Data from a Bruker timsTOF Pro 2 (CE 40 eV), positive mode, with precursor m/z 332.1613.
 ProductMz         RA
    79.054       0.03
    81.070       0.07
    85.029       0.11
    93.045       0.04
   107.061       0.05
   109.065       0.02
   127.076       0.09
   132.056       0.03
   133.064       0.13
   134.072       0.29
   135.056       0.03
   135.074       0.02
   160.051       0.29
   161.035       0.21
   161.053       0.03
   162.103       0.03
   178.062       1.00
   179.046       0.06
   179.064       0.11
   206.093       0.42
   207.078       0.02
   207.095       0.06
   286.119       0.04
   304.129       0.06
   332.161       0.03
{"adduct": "[M+H]+", "formula": "C17H21N3O4", "smiles": "CCOC(=O)c1cnn2ccc(NC(=O)CCC3CCCO3)cc12"}
